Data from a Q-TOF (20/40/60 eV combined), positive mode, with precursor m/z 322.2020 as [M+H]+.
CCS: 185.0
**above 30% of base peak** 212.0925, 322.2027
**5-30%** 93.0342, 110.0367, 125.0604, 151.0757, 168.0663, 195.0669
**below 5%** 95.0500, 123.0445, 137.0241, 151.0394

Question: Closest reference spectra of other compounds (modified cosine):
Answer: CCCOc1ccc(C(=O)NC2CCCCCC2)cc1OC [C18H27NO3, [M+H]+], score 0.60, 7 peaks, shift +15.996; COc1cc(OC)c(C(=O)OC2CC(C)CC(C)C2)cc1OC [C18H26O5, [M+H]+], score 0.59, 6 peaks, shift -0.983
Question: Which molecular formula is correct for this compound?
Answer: C18H27NO4
Question: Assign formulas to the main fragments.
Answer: 212.0925 C10H14NO4+; 168.0663 C8H10NO3+; 151.0757 C9H11O2+; 125.0604 C7H9O2+; 93.0342 C6H5O+
Question: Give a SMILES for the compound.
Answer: C1(NC(=O)c2ccc(OC)c(OCCO)c2)CCCCCCC1
